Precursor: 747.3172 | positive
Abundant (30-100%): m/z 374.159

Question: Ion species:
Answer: [2M+H]+
Question: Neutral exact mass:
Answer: 373.1539
Question: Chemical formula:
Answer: C21H19N5O2
Question: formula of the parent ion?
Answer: C42H39N10O4+
Question: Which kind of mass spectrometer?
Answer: Bruker timsTOF Pro 2
Question: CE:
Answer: 20 eV
Question: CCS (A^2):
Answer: 264.5
